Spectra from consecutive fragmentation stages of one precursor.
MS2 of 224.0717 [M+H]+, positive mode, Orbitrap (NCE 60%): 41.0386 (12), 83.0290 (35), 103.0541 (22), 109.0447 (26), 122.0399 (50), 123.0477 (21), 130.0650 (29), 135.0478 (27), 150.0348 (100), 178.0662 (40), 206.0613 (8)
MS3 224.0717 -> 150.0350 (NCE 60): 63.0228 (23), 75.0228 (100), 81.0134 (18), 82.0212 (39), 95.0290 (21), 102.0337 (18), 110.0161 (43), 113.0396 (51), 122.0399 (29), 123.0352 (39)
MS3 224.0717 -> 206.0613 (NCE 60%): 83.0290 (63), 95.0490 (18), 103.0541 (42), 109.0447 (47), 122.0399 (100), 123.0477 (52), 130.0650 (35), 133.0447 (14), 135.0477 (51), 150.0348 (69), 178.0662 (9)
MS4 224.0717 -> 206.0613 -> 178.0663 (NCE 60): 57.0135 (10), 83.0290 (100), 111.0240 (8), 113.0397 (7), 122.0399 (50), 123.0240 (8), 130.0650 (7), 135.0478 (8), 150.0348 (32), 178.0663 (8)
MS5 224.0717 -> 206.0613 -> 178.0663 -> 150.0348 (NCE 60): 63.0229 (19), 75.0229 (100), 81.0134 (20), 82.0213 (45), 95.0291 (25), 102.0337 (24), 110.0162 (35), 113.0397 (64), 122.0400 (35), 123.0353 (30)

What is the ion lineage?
C11H11FNO3+ -(C3H6O2)-> C8H5FNO+
C11H11FNO3+ -(H2O)-> C11H9FNO2+ -(CO)-> C10H9FNO+ -(C2H4)-> C8H5FNO+
Composition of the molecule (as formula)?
C11H10FNO3
Proposed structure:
c1(N2CCCC2=O)ccc(F)c(C(=O)O)c1
